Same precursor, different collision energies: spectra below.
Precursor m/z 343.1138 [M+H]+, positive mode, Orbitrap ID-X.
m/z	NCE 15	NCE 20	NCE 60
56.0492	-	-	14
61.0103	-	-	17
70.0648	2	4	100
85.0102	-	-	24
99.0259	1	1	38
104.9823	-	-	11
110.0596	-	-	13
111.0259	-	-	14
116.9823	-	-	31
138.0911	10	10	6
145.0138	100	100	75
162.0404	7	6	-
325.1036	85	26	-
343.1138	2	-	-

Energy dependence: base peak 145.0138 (C6H9S2+) at low CE -> 70.0648 (C4H8N+) at high CE.
FRAGMENTS: 325.1036 C15H21N2O2S2+; 145.0138 C6H9S2+; 138.0911 C8H12NO+; 116.9823 C4H5S2+; 111.0259 C6H7S+; 110.0596 C6H8NO+; 104.9823 C3H5S2+; 99.0259 C5H7S+
FORMULA: C15H22N2O3S2
SMILES: CCOc1ccccc1NC(=O)NCC1(O)CSCCSC1
